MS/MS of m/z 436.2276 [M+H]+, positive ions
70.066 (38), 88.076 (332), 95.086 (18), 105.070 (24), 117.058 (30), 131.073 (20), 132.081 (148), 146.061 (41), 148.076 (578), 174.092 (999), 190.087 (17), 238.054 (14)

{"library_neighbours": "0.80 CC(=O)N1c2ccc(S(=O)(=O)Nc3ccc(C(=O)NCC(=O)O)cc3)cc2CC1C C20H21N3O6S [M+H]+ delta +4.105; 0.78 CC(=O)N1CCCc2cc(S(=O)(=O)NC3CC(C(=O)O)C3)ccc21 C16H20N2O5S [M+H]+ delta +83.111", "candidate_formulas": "C21H38ClNO4S (-1.6 ppm), C22H33N3O4S (+2.6 ppm), C21H36F2NO2PS (+7.1 ppm), C12H35ClN9O4P (-8.0 ppm), C24H34FNO3S (-9.2 ppm); 108 CHNOPSFCl formulas within 10 ppm", "formula": "C22H33N3O4S", "precursor_ion": "C22H34N3O4S+", "fragments": "174.092 C11H12NO+; 148.076 C9H10NO+; 88.076 C4H10NO+", "rdbe": "8", "smiles": "CC(=O)N1CCCc2cc(S(=O)(=O)NCC3(N4CCOCC4)CCCCC3)ccc21", "instrument": "Bruker timsTOF Pro 2", "collision_energy": "60 eV", "ccs": "208.3"}
